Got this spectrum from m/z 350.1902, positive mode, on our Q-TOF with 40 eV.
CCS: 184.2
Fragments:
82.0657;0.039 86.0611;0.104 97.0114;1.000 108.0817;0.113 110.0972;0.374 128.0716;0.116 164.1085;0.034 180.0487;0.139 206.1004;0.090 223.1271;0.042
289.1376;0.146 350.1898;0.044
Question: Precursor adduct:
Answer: [M+H]+
Question: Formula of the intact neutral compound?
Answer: C18H27N3O2S
Question: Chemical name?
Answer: N-{6-azaspiro[2.5]octan-1-yl}-2-(morpholin-2-yl)-N-[(thiophen-3-yl)methyl]acetamide
Question: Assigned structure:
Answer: O=C(CC1CNCCO1)N(Cc1ccsc1)C1CC12CCNCC2
